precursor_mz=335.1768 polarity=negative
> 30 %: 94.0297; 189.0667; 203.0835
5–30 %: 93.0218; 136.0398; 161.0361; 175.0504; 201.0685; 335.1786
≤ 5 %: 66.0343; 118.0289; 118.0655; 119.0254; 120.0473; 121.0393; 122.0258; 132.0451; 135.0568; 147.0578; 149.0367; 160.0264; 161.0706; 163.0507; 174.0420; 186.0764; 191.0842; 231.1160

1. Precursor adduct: [M-H]-
2. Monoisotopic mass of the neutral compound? 336.1838
3. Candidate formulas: C21H24N2O2 (+0.9 ppm), C8H23F3N8O3 (-1.3 ppm), C15H26F2N2O4 (-5.9 ppm), C13H29ClN6S (-6.6 ppm); 32 CHNOPSFCl formulas within 10 ppm
4. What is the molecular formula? C21H24N2O2
5. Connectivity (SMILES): O=C(c1cc[nH]c(=O)c1)N1CCCC1CC1CCCc2ccccc21
6. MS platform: Bruker timsTOF Pro 2
7. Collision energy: 60 eV
8. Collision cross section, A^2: 186.9
